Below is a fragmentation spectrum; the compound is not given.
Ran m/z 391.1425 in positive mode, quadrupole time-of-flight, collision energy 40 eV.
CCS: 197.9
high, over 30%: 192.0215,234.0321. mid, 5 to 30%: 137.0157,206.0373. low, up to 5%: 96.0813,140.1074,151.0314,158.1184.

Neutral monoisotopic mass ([M+H]+): 391.1425 - 1.0073 = 390.1352 Da
Mass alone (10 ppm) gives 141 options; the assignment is C20H23ClN2O4, error +1.5 ppm, RDBE 10.
Key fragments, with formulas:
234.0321 C12H9ClNO2+, loss of C8H15NO2
206.0373 C11H9ClNO+, loss of C9H15NO3
192.0215 C10H7ClNO+, loss of C10H17NO3
158.1184 C8H16NO2+, loss of C12H8ClNO2
Fragment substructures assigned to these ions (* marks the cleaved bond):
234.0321 *C(=O)CCc1ncc(-c2ccc(Cl)cc2)o1
206.0373 *CCc1ncc(-c2ccc(Cl)cc2)o1
192.0215 *Cc1ncc(-c2ccc(Cl)cc2)o1
158.1184 *N1CCCC(CCC(=O)O)C1
Taken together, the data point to O=C(O)CCC1CCCN(C(=O)CCc2ncc(-c3ccc(Cl)cc3)o2)C1 (C20H23ClN2O4).
